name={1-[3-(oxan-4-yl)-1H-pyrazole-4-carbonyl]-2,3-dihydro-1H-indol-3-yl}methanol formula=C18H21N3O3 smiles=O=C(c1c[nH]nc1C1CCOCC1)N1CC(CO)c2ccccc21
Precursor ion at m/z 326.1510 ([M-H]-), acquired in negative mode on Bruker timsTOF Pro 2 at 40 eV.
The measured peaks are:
strong (>30%): 118.066 121.078 151.088 179.082 296.140 326.152
medium (5-30%): 122.050 149.072
CCS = 182.7
